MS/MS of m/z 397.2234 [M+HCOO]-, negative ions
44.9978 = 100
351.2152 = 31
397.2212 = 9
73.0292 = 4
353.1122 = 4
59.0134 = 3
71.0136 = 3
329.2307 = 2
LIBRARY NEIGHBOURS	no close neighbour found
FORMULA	C20H32O5
SMILES	CC(=O)C=CC1C(C)(O)C(O)C(OC(C)=O)C2C(C)(C)CCCC21C
NAME	Sterebin B
REPORTED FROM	Stevia rebaudiana
INSTRUMENT	Orbitrap ID-X
COLLISION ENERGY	stepped or merged NCE 15/20/60
